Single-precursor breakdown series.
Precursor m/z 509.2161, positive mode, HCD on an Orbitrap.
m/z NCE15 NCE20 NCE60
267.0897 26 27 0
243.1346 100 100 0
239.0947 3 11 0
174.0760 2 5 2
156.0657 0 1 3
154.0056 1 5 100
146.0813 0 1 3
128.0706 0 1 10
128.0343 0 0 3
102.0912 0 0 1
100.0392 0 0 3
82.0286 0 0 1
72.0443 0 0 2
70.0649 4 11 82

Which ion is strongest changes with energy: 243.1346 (C11H19N2O4+) at the low end, 154.0056 (C7H5ClNO+) at the high end.
{"adduct": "[M+H]+", "formula": "C24H33ClN4O6", "smiles": "c1(N)ccc(C(=O)NC(C(=O)N2CCCC2C(=O)NC2CC(=O)OC2OCC)C(C)(C)C)cc1Cl", "name": "Belnacasan"}
